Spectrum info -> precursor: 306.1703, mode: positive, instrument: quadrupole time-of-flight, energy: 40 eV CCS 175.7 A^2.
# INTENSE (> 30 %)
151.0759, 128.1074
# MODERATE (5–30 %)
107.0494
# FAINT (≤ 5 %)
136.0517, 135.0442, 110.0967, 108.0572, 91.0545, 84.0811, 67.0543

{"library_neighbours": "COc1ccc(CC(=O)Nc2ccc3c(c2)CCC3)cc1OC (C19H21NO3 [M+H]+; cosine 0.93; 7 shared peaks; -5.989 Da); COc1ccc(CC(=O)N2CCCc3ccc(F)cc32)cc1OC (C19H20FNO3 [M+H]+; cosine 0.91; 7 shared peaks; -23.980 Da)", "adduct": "[M+H]+", "neutral_mass": "305.1627", "formula": "C17H23NO4", "name": "2-(3,4-dimethoxyphenyl)-1-{octahydrocyclopenta[b][1,4]oxazin-4-yl}ethan-1-one", "smiles": "O(C)c1cc(CC(=O)N2CCOC3CCCC32)ccc1OC"}
